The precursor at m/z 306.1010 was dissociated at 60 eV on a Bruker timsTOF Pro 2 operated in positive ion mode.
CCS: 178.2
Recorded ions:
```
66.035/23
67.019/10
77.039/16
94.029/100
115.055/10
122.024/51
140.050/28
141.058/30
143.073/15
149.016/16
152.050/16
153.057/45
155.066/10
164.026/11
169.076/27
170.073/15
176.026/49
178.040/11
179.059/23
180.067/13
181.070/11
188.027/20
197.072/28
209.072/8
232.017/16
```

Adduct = [M+H]+
Formula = C15H16ClN3O2
Smiles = CN(C)Cc1cc(NC(=O)c2cc[nH]c(=O)c2)ccc1Cl
Name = N-{4-chloro-3-[(dimethylamino)methyl]phenyl}-2-oxo-1,2-dihydropyridine-4-carboxamide
